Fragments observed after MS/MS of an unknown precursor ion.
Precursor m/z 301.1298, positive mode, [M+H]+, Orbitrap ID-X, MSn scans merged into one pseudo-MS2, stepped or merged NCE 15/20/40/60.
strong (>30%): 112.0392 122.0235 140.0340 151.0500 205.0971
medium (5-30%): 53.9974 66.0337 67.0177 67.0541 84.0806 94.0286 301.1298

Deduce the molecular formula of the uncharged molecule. C15H16N4O3. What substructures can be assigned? amide, pyridine, piperidine. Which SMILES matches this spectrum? n1ccncc1OC1CCN(C(=O)c2ccc[nH]c2=O)CC1.
